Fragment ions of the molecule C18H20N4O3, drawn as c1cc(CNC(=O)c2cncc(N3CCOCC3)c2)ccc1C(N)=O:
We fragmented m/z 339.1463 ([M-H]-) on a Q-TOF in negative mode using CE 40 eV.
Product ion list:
m/z:163.0873 | int:100 | id:C9H11N2O- / m/z:175.0520 | int:24 | id:C9H7N2O2- / m/z:120.0448 | int:16 | id:C7H6NO- / m/z:339.1452 | int:3 | id:C18H19N4O3- / m/z:94.0301 | int:3
m/z:147.0563 | int:2 | id:C8H7N2O-
Collision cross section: 194.3
